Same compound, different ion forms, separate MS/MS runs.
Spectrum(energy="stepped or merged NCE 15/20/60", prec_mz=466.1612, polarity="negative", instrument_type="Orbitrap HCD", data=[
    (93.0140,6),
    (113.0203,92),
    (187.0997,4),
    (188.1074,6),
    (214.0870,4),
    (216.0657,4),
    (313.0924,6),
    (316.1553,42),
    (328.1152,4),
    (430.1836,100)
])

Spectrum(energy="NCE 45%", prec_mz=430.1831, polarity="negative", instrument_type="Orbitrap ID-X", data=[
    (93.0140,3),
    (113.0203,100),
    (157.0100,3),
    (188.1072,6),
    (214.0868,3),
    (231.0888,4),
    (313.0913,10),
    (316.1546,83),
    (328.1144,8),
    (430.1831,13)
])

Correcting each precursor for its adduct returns 431.1918 from 466.1612 as [M+Cl]-, 431.1904 from 430.1831 as [M-H]-.
Formula	C24H27F2NO4
Fragments	from the [M+Cl]- precursor, 430.1836 C24H26F2NO4-; 316.1553 C18H22NO4-; 313.0924 C18H13F2NO2-; 188.1074 C12H14NO-; 113.0203 C6H3F2-
Smiles	CC1=C(C(=O)OCC2CCCO2)C(c2ccc(F)c(F)c2)C2=C(CC(C)(C)CC2=O)N1
